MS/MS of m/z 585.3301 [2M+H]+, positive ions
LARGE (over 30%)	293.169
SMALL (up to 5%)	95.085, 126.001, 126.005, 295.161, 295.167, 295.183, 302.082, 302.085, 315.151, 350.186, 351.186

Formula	C16H24N2OS
Fragments	293.169 C16H25N2OS+, 126.001 C5H4NOS+
Smiles	Cc1nscc1C(=O)N1CCCC2(CCCCCC2)C1
Instrument	Bruker timsTOF Pro 2
Collision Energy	20/40/60 eV combined
Ccs	243.3
